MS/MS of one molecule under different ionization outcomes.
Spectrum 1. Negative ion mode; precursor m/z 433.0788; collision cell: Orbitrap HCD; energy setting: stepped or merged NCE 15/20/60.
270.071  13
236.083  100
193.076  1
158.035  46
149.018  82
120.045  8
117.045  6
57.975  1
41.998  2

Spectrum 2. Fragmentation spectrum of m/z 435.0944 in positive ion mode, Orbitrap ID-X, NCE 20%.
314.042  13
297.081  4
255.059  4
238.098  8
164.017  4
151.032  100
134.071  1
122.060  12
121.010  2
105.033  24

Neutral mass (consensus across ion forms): 434.0861 from 433.0788 as [M-H]-; 434.0871 from 435.0944 as [M+H]+
From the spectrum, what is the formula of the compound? C22H18N4O2S2. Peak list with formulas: from the [M+H]+ precursor, 314.042 C15H12N3OS2+; 255.059 C14H11N2OS+; 151.032 C7H7N2S+; 122.060 C7H8NO+; 105.033 C7H5O+. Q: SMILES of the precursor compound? O=C(NC(=S)Nc1ccccc1NC(=S)NC(=O)c1ccccc1)c1ccccc1. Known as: N-[[2-(benzoylcarbamothioylamino)phenyl]carbamothioyl]benzamide.
